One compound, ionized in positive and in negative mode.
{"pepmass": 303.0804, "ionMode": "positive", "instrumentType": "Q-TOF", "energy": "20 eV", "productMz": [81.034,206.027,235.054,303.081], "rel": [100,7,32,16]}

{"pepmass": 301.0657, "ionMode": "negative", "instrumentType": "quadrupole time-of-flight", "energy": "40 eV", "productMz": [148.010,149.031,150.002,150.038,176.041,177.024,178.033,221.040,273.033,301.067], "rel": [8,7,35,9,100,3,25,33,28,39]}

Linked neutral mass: 302.0731 from 303.0804 as [M+H]+, 302.0730 from 301.0657 as [M-H]-
formula: C15H14N2O3S
fragments: from the [M-H]- precursor, 273.033 C13H9N2O3S-, 221.040 C10H9N2O2S-, 176.041 C9H8N2S-
smiles: O=c1[nH]c2sc3c(c2c(=O)n1Cc1ccco1)CCCC3
